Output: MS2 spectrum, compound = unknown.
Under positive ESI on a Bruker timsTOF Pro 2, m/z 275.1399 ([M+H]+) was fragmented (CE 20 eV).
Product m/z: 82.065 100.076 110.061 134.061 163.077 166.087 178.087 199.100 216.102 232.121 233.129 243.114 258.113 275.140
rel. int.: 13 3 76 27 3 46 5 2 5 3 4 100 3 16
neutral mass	274.1317
neutral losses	CH4O (methanol) to 243.114
formula	C15H18N2O3
groups	ester, methoxy, aniline nitrogen, benzene ring
smiles	c1c(C(=O)OC)ccc(NCc2c(C)noc2C)c1C
